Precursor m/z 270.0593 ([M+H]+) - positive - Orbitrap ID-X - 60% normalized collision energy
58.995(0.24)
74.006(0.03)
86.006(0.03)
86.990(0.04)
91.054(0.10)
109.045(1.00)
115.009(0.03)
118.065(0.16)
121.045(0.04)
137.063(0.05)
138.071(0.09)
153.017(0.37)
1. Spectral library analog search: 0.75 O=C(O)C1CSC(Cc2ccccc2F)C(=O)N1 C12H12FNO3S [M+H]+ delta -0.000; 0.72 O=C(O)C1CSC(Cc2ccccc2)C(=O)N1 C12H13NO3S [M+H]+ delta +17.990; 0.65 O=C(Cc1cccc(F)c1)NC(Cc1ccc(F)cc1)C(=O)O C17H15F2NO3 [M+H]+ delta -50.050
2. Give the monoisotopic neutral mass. 269.0522
3. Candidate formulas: C10H14F3NS2 (+0.2 ppm), C12H12FNO3S (-0.6 ppm), C6H13FN5O2PS (+3.2 ppm); 14 CHNOPSFCl formulas within 5 ppm
4. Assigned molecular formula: C12H12FNO3S
5. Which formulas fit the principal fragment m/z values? 153.017 C8H6FS+, 109.045 C7H6F+, 58.995 C2H3S+
6. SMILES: O=C(O)C1CSC(Cc2ccc(F)cc2)C(=O)N1
7. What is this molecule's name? 6-(4-fluorobenzyl)-5-oxothiomorpholine-3-carboxylic acid
